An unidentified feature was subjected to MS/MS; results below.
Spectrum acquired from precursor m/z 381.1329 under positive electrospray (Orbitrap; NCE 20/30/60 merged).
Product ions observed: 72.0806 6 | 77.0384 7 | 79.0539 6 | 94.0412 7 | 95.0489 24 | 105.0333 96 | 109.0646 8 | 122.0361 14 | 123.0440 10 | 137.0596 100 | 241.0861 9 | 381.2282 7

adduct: [M+H-H2O]+
neutral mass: 398.1366
fragments: 137.0596 C8H9O2+; 105.0333 C7H5O+; 95.0489 C6H7O+
diagnostic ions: 105.0333 = benzoyl; 77.0384 = phenyl
formula: C22H22O7
rdbe: 12
class: Benzene and substituted derivatives / Benzoic acids and derivatives
groups: ester; alcohol; methoxy; benzene ring
smiles: COC1C=C(COC(=O)c2ccccc2)C(O)C(OC(=O)c2ccccc2)C1O
